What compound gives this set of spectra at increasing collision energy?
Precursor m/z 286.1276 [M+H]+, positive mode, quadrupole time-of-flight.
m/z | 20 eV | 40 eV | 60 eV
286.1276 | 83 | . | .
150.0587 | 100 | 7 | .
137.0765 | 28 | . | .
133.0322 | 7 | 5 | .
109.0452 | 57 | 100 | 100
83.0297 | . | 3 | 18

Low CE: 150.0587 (C5H12NO2S+) most intense. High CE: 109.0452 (C7H6F+) most intense.
1. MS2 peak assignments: 150.0587 C5H12NO2S+; 137.0765 C9H10F+; 109.0452 C7H6F+
2. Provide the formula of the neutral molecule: C14H20FNO2S
3. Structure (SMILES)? O=S1(=O)CCCC1CNC(C)Cc1ccccc1F
